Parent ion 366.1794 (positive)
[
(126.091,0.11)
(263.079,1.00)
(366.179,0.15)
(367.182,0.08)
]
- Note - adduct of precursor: [M+Na]+
- Which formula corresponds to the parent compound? C19H25N3O3
- The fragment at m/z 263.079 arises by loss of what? C5H13NO
- Suggested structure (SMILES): Cc1ccc(Cn2cccc(NC(=O)N(CCO)C(C)C)c2=O)cc1
- Which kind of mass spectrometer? Bruker timsTOF Pro 2
- CE: stepped 20/40/60 eV
- Collision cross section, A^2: 258.4
